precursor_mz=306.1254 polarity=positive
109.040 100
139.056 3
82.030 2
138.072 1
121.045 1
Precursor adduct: [M+H]+. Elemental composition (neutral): C15H16FN3O3. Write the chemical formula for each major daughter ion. 109.040 C5H5N2O+. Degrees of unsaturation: 9. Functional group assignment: ester, amide, methoxy, benzene ring, pyrazole, aryl fluoride. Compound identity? methyl 2-(4-fluorophenyl)-3-[(5-methyl-1H-pyrazol-4-yl)formamido]propanoate. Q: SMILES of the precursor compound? COC(=O)C(CNC(=O)c1cn[nH]c1C)c1ccc(F)cc1. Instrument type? Bruker timsTOF Pro 2. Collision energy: 40 eV. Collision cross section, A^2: 169.4.
